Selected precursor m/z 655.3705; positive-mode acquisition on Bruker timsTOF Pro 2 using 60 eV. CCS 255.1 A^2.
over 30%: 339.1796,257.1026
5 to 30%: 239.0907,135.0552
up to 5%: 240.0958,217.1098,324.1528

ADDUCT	[2M+Na]+
FORMULA	C17H24N4O2
FRAGMENTS	339.1796 C17H24N4NaO2+, 257.1026 C13H13N4O2+, 239.0907 C11H12N4NaO+
SMILES	Cc1c(NC(=O)c2cccn2C)c(=O)n(C2CCCCC2)n1C
NAME	N-(2-cyclohexyl-1,5-dimethyl-3-oxo-2,3-dihydro-1H-pyrazol-4-yl)-1-methyl-1H-pyrrole-2-carboxamide
